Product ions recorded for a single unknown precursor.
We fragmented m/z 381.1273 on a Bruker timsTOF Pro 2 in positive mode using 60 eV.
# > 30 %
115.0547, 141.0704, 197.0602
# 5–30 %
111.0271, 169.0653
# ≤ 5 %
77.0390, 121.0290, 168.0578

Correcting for [M+H]+, the parent compound comes out at 381.1273 - 1.0073 = 380.1200 Da.
A 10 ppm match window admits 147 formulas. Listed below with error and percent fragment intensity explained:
C11H16ClF3N10 +0.1 ppm, 100%
C21H20N2O3S +1.5 ppm, 100%
C13H16N8O6 +2.0 ppm, 100%
Equally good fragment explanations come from C21H20N2O3S and C13H16N8O6. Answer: C21H20N2O3S, with +1.5 ppm error and RDBE 13.
Candidate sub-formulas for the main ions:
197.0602 C13H9O2+, loss of C8H12N2OS
169.0653 C12H9O+, loss of C9H12N2O2S
168.0578 C12H8O+, loss of C9H13N2O2S
141.0704 C11H9+, loss of C10H12N2O3S
111.0271 C6H7S+, loss of C15H14N2O3
These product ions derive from c1cc(Oc2ccccc2)ccc1C(=O)NCC(=O)NCCc1cccs1, molecular formula C21H20N2O3S.
